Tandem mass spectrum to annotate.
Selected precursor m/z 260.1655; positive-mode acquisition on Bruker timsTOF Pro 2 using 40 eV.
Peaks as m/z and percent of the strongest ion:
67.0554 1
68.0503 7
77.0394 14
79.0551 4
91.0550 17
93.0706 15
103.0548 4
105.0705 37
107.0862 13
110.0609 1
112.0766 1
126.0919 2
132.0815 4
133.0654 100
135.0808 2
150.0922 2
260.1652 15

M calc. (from [M+H]+): 260.1655 - 1.0073 = 259.1582 Da
Formula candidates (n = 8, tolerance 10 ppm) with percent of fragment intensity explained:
C9H21N7S +1.2 ppm, 45%
C16H21NO2 +3.8 ppm, 98%
C6H19F2N7O2 +5.4 ppm, 31%
C9H18FN7O +9.8 ppm, 49%
The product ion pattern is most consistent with C16H21NO2 (mass error +3.8 ppm, RDBE 7).
Identify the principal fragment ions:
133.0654 C9H9O+, loss of C7H13NO
107.0862 C8H11+, loss of C8H11NO2
105.0705 C8H9+, loss of C8H13NO2
103.0548 C8H7+, loss of C8H15NO2
93.0706 C7H9+, loss of C9H13NO2
91.0550 C7H7+, loss of C9H15NO2
79.0551 C6H7+, loss of C10H15NO2
77.0394 C6H5+, loss of C10H17NO2; phenyl
68.0503 C4H6N+, loss of C12H16O2
Substructure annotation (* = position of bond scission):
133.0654 *C(=O)c1ccc(C)c(C)c1
107.0862 *c1ccc(C)c(C)c1
105.0705 *c1ccc(C)c(C)c1
103.0548 *c1ccc(C)c(C)c1
Solution: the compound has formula C16H21NO2 and SMILES Cc1ccc(C(=O)N2C3CCC2CC(O)C3)cc1C.
